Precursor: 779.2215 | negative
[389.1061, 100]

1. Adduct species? [2M-H]-
2. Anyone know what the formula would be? C20H20ClFN2O3
3. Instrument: Bruker timsTOF Pro 2
4. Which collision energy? 20 eV
5. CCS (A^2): 258.7
